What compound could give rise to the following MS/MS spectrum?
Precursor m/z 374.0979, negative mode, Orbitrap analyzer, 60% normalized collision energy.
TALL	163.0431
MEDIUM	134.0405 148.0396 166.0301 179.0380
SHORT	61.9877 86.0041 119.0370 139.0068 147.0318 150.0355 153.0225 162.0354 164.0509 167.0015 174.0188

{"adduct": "[M-H]-", "formula": "C18H18FN3O3S", "smiles": "O=C1CCc2cc(S(=O)(=O)N3CCCC3c3cccnc3)c(F)cc2N1"}
